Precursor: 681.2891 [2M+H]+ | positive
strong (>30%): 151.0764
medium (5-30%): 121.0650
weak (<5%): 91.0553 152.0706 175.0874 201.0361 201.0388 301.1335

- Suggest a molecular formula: C19H20N2O4
- Assign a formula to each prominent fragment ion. 151.0764 C9H11O2+; 121.0650 C8H9O+
- Inferred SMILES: COc1ccc(CN(C)C(=O)COc2ccccc2C#N)c(OC)c1
- MS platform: Bruker timsTOF Pro 2
- Energy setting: 60 eV
